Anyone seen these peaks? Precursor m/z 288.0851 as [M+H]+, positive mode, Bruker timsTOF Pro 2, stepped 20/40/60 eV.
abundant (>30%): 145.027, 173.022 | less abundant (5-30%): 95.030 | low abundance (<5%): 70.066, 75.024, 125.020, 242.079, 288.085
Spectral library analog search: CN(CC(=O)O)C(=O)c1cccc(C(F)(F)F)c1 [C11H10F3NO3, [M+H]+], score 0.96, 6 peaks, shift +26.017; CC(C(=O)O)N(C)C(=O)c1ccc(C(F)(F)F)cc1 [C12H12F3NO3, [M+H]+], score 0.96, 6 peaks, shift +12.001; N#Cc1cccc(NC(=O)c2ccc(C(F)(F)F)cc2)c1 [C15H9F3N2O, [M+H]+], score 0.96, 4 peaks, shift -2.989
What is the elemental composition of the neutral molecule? C13H12F3NO3
Which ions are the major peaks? 173.022 C10H5O3+, 145.027 C7H4F3+, 125.020 C7H3F2+
Proposed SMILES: c1c(C(=O)N(CC=C)CC(=O)O)cccc1C(F)(F)F
